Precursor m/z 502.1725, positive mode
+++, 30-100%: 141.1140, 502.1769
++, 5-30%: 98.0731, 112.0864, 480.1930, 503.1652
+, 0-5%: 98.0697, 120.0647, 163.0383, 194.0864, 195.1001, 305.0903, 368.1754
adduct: [M+Na]+
neutral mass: 479.1832
formula: C24H25F4N3O3
name: 2,2,2-trifluoro-1-{1'-[6-(2-fluorophenoxy)pyridine-3-carbonyl]-[3,4'-bipiperidin]-1-yl}ethan-1-one
smiles: O=C(c1ccc(Oc2ccccc2F)nc1)N1CCC(C2CCCN(C(=O)C(F)(F)F)C2)CC1
instrument: Bruker timsTOF Pro 2
collision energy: 40 eV
ccs: 209.4
